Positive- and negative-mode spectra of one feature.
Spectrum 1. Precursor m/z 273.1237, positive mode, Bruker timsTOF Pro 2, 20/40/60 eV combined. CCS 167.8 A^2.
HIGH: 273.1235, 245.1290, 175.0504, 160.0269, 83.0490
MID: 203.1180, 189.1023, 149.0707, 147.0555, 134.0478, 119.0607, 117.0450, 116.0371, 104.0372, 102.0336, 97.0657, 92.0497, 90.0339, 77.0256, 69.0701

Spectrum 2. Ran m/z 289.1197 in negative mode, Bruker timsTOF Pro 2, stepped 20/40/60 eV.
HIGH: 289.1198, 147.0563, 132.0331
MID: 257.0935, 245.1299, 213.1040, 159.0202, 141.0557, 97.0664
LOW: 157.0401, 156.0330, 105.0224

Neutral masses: 290.1270 from 273.1237 as [M+H-H2O]+, 290.1270 from 289.1197 as [M-H]-.
Molecular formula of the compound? C15H18N2O4. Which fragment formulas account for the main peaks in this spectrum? from the [M+H-H2O]+ precursor, 245.1290 C14H17N2O2+, 175.0504 C9H7N2O2+, 160.0269 C8H4N2O2+, 119.0607 C7H7N2+, 83.0490 C5H7O+. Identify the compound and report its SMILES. COc1ccc(C#N)cc1NC(=O)CC(C)(C)CC(=O)O.
